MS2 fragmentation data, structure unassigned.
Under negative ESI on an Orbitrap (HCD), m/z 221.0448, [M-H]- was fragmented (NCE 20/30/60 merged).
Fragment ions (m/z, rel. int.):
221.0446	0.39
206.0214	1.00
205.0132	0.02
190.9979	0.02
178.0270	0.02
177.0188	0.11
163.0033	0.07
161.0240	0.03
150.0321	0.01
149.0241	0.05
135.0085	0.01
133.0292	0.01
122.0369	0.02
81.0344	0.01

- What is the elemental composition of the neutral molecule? C11H10O5
- State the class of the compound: Phenylpropanoids and polyketides > Isocoumarins and derivatives
- Resolved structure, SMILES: COc1c(O)cc2cc(C)oc(=O)c2c1O
- Annotated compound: Reticulol
- Producer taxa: Streptomyces mobaraensis
